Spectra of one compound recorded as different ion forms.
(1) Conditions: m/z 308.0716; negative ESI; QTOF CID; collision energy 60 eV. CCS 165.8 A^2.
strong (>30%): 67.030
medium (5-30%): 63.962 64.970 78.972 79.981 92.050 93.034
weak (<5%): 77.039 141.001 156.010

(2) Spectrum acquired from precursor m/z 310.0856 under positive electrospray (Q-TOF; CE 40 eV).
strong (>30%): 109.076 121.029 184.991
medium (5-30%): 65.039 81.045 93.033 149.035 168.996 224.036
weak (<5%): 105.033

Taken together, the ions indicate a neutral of 309.0789 from 308.0716 as [M-H]-; 309.0783 from 310.0856 as [M+H]+.
Formula: C13H15N3O4S
Fragments: from the [M-H]- precursor, 92.050 C6H6N-; 79.981 H2NO2S-; 67.030 C3H3N2-; 64.970 HO2S-; 63.962 O2S-
Smiles: O=C(O)c1cccc(S(=O)(=O)NCCCn2cccn2)c1
